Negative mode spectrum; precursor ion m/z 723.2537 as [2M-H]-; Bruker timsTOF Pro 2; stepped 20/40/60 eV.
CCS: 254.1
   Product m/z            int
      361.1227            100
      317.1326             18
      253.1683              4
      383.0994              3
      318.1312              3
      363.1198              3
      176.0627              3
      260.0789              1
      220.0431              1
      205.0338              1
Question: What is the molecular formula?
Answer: C18H22N2O4S
Question: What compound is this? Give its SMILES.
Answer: Cc1ccc2ccccc2c1S(=O)(=O)NC1CCN(CC(=O)O)CC1
